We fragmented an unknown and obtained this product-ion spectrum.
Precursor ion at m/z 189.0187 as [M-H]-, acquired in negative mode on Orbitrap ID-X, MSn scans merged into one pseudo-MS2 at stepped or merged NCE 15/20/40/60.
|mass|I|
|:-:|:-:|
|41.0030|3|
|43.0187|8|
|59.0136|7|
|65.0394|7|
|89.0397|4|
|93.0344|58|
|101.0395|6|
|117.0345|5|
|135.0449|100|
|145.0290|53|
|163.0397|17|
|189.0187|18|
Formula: C10H6O4
Smiles: c12cc(C(=O)O)ccc1c(=O)cco2
